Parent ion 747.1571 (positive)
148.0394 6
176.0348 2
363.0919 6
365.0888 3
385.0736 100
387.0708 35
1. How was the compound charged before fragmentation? [2M+Na]+
2. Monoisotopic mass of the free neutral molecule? 362.0833
3. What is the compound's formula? C18H16ClFN2O3
4. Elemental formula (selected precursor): C36H32Cl2F2N4NaO6+
5. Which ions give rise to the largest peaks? 148.0394 C8H6NO2+
6. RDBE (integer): 11
7. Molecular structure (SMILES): CC(C)N(C(=O)Cn1c(=O)oc2ccccc21)c1ccc(F)cc1Cl
8. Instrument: Bruker timsTOF Pro 2
9. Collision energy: 20/40/60 eV combined
10. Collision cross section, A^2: 262.2
